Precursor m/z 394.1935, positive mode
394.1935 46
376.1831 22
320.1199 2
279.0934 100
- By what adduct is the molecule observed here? [M+H]+
- Neutral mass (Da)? 393.1853
- Which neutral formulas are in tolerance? C23H24FN3O2 (+2.5 ppm), C15H28FN5O4S (+4.1 ppm), C18H25ClFN7 (+4.6 ppm), C20H25F6N (-7.4 ppm); 81 CHNOPSFCl formulas within 10 ppm
- So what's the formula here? C23H24FN3O2
- Main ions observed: 376.1831 C23H23FN3O+; 279.0934 C17H12FN2O+
- How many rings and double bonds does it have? 13
- Deduced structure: Cc1cccc(-c2nn(-c3ccc(F)cc3)cc2C(=O)N2CCC(C)(O)CC2)c1
- Common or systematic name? 1-[1-(4-fluorophenyl)-3-(3-methylphenyl)-1H-pyrazole-4-carbonyl]-4-methylpiperidin-4-ol
- Instrument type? Bruker timsTOF Pro 2
- Which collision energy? 20 eV
- Collision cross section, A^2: 200.9
